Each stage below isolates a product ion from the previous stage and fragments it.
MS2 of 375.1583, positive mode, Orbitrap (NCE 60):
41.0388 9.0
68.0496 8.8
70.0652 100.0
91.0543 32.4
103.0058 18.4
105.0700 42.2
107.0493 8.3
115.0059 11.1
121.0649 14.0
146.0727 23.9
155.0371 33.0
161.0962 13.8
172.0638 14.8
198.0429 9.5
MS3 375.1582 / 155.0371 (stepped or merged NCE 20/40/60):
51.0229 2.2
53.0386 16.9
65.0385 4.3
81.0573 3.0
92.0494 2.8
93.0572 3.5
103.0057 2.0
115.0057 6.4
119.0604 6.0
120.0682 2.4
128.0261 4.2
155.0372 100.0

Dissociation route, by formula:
C19H24ClN4O2+, minus C12H16N2O2 gives C7H8ClN2+
adduct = [M+H]+
formula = C19H23ClN4O2
smiles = COc1ccccc1C1(CNC(=O)N2CCC(n3cc(Cl)cn3)C2)CC1
